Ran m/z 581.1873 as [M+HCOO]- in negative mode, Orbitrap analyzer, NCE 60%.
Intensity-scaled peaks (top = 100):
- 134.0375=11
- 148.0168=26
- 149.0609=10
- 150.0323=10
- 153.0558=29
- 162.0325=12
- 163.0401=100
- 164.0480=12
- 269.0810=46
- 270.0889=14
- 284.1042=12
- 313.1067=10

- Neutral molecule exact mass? 536.1894
- Which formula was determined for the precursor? C27H33O14-
- Product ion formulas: 164.0480 C9H8O3-, 163.0401 C9H7O3-, 162.0325 C9H6O3-, 153.0558 C8H9O3-, 148.0168 C8H4O3-
- Ion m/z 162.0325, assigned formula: C9H6O3-
- Neutral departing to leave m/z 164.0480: C18H25O11
- Which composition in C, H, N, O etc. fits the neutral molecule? C26H32O12
- Rings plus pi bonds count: 11
- Class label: Lignan glycosides
- Natural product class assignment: Shikimates and Phenylpropanoids / Lignans
- What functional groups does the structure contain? phenol; alcohol; methoxy; glycoside; benzene ring
- Top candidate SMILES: COc1cc(C2OCC3C(c4ccc(OC5OC(CO)C(O)C(O)C5O)c(OC)c4)OCC23O)ccc1O
- Identity: 8-Hydroxypinoresinol 4'-glucoside
